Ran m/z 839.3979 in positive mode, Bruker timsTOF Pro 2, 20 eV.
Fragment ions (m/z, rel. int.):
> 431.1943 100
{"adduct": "[2M+Na]+", "formula": "C24H28N2O4", "fragments": "431.1943 C24H28N2NaO4+"}
